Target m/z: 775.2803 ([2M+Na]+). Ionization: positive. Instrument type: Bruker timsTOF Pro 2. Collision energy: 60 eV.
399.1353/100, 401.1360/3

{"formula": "C19H24N2O4S"}
